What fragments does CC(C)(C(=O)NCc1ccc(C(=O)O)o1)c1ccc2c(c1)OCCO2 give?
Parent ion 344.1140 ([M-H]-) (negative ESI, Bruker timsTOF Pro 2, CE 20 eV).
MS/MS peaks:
300.124 100 C17H18NO4-
344.115 12 C18H18NO6-
274.109 6 C15H16NO4-
177.092 5 C11H13O2-
